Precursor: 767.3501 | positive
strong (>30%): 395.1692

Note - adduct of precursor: [2M+Na]+
Anyone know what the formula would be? C19H24N4O4
Major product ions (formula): 395.1692 C19H24N4NaO4+
What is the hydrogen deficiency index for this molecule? 10
Instrument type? Bruker timsTOF Pro 2
Collision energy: 20 eV
Collision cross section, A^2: 261.1
